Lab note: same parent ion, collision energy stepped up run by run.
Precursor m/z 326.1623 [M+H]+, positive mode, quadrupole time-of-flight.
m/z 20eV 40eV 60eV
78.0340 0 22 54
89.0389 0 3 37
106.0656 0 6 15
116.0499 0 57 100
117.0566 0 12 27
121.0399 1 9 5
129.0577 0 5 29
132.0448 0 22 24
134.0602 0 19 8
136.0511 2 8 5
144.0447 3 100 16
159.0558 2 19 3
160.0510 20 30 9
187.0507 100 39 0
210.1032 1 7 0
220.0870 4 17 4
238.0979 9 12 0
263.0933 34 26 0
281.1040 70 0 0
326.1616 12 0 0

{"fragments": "281.1040 C15H13N4O2+; 263.0933 C15H11N4O+; 238.0979 C14H12N3O+; 160.0510 C8H6N3O+; 159.0558 C9H7N2O+; 144.0447 C9H6NO+; 134.0602 C8H8NO+; 132.0448 C8H6NO+", "formula": "C17H19N5O2", "name": "N,N-dimethyl-2-[(2-{3-oxo-2H,3H-[1,2,4]triazolo[4,3-a]pyridin-2-yl}ethyl)amino]benzamide", "smiles": "c1(NCCn2nc3ccccn3c2=O)ccccc1C(=O)N(C)C"}
